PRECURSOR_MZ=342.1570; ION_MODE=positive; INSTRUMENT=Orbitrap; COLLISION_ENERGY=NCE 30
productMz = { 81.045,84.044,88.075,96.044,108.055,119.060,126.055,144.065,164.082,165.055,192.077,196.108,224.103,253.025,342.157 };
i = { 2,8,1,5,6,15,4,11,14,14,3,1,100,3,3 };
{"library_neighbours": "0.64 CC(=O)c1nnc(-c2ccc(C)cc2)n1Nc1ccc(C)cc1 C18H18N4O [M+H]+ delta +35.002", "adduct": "[M+H]+", "candidate_formulas": "C14H26ClF2N3S (-2.0 ppm), C17H19N5O3 (+2.7 ppm), C9H20F5N5O3 (+3.2 ppm), C17H27NO2S2 (+4.1 ppm); 20 CHNOPSFCl formulas within 5 ppm", "formula": "C17H19N5O3", "fragments": "224.103 C10H14N3O3+, 164.082 C8H10N3O+, 144.065 C6H10NO3+, 119.060 C7H7N2+, 84.044 C4H6NO+", "smiles": "O(C)C(=O)C(C)(Cn1cnc2ccccc21)NC(=O)Cn1cccn1"}
